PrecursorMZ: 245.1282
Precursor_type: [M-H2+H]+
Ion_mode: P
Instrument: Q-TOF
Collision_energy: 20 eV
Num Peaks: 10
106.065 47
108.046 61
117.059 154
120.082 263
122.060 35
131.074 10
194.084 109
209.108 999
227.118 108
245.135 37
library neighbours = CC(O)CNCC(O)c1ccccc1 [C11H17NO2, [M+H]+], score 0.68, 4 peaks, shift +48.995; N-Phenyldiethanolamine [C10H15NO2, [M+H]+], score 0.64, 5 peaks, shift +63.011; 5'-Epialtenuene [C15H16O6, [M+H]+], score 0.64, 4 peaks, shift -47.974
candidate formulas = C14H18N2O2 (-1.0 ppm), C7H18N8S (-3.8 ppm), C12H23O3P (-7.8 ppm); 10 CHNOPSFCl formulas within 10 ppm
formula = C14H18N2O2
smiles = N#Cc1cccc(CNCC2(O)CCOCC2)c1
